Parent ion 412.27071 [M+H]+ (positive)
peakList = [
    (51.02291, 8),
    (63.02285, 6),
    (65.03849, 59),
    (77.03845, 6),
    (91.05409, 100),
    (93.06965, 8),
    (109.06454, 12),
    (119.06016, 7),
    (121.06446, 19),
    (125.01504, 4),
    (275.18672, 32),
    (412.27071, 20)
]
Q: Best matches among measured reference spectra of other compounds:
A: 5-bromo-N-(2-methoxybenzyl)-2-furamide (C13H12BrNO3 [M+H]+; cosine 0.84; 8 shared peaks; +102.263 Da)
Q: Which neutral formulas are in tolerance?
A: C23H33N5O2 (0.0 ppm), C18H36F3N5S (-2.2 ppm), C16H38FN7S2 (+4.9 ppm); 19 CHNOPSFCl formulas within 5 ppm
Q: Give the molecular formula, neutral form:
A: C23H33N5O2
Q: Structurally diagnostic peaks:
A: 91.05409 = benzyl/tropylium, 77.03845 = phenyl
Q: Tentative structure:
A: CCCNc1cc(N2CCC(CCC(=O)NCc3ccccc3OC)CC2)ncn1
Q: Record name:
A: N-[(2-METHOXYPHENYL)METHYL]-3-{1-[6-(PROPYLAMINO)PYRIMIDIN-4-YL]PIPERIDIN-4-YL}PROPANAMIDE
Q: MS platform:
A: Orbitrap ID-X, MSn scans merged into one pseudo-MS2
Q: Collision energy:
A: stepped or merged NCE 20/40/45/60
